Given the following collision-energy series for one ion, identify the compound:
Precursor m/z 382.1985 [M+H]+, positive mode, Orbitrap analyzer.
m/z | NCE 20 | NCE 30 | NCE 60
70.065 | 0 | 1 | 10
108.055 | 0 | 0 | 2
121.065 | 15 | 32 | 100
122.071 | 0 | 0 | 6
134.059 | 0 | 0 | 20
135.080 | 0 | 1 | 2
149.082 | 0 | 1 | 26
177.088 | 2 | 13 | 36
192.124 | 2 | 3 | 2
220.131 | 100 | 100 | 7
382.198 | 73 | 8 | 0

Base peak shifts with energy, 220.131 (C9H14N7+) first, then 121.065 (C8H9O+) at the top of the ramp.
Question: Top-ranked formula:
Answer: C19H23N7O2
Question: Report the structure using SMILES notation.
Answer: COc1ccc(CCC(=O)N2CCN(c3ncnc4c3nnn4C)CC2)cc1
